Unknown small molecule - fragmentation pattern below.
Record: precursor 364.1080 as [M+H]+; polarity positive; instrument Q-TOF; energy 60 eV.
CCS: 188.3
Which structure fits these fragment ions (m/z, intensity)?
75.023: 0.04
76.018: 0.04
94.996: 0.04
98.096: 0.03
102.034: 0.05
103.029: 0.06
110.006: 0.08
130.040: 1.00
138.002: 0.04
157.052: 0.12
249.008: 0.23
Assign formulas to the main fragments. 249.008 C9H5N4O3S+; 157.052 C8H5N4+; 138.002 C6H4NOS+; 110.006 C5H4NS+; 102.034 C7H4N+; 94.996 C5H3S+; 76.018 C5H2N+; 75.023 C6H3+
Label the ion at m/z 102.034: C7H4N+
Molecular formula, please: C15H17N5O4S
Calc. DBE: 10
Deduced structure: O=C(NC1CCCCC1O)c1ccc2c(c1)S(=O)(=O)Nc1ncnn1-2
